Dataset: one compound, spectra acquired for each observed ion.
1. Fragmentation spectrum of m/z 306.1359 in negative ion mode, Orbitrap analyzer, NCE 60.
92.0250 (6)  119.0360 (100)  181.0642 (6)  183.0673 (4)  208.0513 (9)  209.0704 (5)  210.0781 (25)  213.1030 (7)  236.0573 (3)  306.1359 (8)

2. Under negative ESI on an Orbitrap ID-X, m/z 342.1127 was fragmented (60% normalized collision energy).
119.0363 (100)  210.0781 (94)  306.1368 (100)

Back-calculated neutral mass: 307.1432 from 306.1359 as [M-H]-, 307.1433 from 342.1127 as [M+Cl]-.
Question: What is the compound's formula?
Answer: C17H17N5O
Question: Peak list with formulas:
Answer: from the [M+Cl]- precursor, 306.1368 C17H16N5O-; 210.0781 C11H8N5-; 119.0363 C5H3N4-
Question: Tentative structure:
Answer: O=C(Nc1cccc(-c2ccc3nncn3n2)c1)C1CCCC1
